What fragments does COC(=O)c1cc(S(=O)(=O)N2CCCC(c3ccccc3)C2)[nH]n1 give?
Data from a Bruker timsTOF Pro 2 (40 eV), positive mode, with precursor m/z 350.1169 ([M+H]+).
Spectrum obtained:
91.0549 = 100,
105.0702 = 4,
115.0545 = 6,
117.0708 = 31,
128.0628 = 3,
129.0704 = 17,
132.0818 = 3,
142.9918 = 3,
143.0864 = 10,
144.0936 = 11,
145.1017 = 23,
156.9711 = 35,
158.9860 = 6,
173.9975 = 19,
174.9814 = 4,
183.0569 = 3,
185.9975 = 77,
188.9974 = 19,
204.0083 = 2,
207.0074 = 2
Collision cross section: 181.1
